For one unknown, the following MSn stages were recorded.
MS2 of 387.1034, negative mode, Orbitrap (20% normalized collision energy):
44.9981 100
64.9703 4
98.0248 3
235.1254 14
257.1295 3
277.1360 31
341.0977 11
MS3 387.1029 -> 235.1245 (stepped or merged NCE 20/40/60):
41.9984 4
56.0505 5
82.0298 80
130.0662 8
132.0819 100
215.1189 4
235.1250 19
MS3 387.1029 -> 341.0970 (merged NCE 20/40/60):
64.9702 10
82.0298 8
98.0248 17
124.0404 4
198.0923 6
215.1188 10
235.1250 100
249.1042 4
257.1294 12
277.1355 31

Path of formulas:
C16H20FN2O6S- -(CH2O2)-> C15H18FN2O4S-
How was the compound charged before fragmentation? [M+HCOO]-
Formula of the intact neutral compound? C15H19FN2O4S
In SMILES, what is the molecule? CC(=O)NCC(=O)N1CCC(c2ccccc2F)S(=O)(=O)CC1
